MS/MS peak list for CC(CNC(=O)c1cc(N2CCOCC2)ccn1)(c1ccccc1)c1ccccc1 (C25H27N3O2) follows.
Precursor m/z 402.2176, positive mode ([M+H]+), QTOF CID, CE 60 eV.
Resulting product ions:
s > 30 %: [91.055, 115.055, 117.070, 163.087, 164.095]
m 5–30 %: [119.061, 165.071, 167.086]
w ≤ 5 %: [92.050, 135.093, 152.063, 179.086, 181.097, 190.098]
Collision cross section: 200.8
